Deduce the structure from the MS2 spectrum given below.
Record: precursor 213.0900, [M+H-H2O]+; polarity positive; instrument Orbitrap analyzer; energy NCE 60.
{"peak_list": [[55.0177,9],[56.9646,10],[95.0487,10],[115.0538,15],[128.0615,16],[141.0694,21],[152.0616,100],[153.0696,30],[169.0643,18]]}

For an [M+H-H2O]+ ion, the uncharged species has mass 213.0900 + 17.0033 = 230.0933 Da.
Candidates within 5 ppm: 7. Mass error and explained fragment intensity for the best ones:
C8H15N4O2P +0.1 ppm, 89%
C9H15ClN4O -0.7 ppm, 8%
C7H11FN6O2 +2.3 ppm, 96%
C14H14O3 -4.4 ppm, 96%
C5H16FN4O3P -4.9 ppm, 89%
Tied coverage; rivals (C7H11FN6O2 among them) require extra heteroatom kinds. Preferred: C14H14O3, -4.4 ppm, RDBE 8.
Going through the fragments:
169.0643 C12H9O+, loss of C2H4O
153.0696 C12H9+, loss of C2H4O2
152.0616 C12H8+, loss of C2H5O2
141.0694 C11H9+, loss of C3H4O2
128.0615 C10H8+, loss of C4H5O2
115.0538 C9H7+, loss of C5H6O2
95.0487 C6H7O+, loss of C8H6O
55.0177 C3H3O+, loss of C11H10O
Give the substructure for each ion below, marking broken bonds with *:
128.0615 *CC(*)C=Cc1ccccc1
115.0538 *C(*)C=Cc1ccccc1
55.0177 *C=C(*)OC
Classification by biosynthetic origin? Shikimates and Phenylpropanoids > Styrylpyrones
Genus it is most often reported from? Piper
We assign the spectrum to Kawain, formula C14H14O3, SMILES COC1=CC(=O)OC(C=Cc2ccccc2)C1.
